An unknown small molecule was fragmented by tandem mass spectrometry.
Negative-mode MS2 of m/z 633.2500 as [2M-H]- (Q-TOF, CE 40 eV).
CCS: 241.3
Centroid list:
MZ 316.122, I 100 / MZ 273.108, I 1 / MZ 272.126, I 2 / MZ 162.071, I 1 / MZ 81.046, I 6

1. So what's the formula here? C15H16FN5O2
2. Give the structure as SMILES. c1cc(F)cc2c1N(Cc1nnnn1C1CC1)CC(C(=O)O)C2
